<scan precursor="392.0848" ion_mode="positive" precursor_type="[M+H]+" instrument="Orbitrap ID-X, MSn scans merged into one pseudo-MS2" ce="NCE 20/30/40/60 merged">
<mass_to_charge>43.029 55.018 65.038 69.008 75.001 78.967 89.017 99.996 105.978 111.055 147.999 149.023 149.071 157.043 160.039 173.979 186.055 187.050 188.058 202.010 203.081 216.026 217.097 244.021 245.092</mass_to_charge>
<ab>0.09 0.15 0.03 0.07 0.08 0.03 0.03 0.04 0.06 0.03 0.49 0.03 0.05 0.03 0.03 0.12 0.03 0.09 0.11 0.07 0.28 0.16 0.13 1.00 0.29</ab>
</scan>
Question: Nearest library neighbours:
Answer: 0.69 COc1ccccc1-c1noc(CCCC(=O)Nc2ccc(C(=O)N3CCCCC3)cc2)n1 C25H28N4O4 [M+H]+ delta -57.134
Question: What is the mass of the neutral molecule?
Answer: 391.0773
Question: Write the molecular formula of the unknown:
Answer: C16H17N5O3S2
Question: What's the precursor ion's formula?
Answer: C16H18N5O3S2+
Question: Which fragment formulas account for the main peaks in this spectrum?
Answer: 245.092 C13H13N2O3+, 203.081 C11H11N2O2+, 147.999 C3H6N3S2+
Question: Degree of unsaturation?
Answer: 11
Question: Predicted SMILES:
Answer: N(C(=O)CCCc1nc(-c2ccccc2OC)no1)c1nnc(SC)s1
